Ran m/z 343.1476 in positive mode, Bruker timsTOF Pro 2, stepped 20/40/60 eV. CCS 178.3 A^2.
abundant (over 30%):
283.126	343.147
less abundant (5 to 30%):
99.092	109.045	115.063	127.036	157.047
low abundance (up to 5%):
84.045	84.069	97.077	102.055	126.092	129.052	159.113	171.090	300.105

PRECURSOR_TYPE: [M+H]+. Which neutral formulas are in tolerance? C16H20F2N2O4 (+3.5 ppm), C14H17F3N6O (-3.7 ppm), C11H20F6N2O3 (+7.3 ppm), C9H17F3N8O3 (+8.0 ppm); 64 CHNOPSFCl formulas within 10 ppm. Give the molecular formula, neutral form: C16H20F2N2O4. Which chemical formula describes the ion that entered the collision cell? C16H21F2N2O4+. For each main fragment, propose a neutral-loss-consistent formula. 283.126 C14H17F2N2O2+; 157.047 C8H7F2O+; 129.052 C7H7F2+; 127.036 C7H5F2+; 126.092 C7H12NO+; 115.063 C5H9NO2+; 102.055 C4H8NO2+; 99.092 C5H11N2+. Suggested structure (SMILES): CC(Oc1cccc(F)c1F)C(=O)N1CCN(CCC(=O)O)CC1. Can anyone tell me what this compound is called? 3-{4-[2-(2,3-difluorophenoxy)propanoyl]piperazin-1-yl}propanoic acid.
